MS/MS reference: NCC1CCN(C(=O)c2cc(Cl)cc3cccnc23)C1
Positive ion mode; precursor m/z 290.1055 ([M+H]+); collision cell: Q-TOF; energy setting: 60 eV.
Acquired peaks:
| m/z | rel. int. | ion |
|---|---|---|
| 162.011 | 999 | C9H5ClN+ |
| 127.042 | 545 | C9H5N+ |
| 126.034 | 234 | C9H4N+ |
| 190.006 | 131 | C10H5ClNO+ |
| 135.001 | 72 |  |
| 154.041 | 70 |  |
| 99.023 | 53 |  |
| 100.019 | 28 |  |
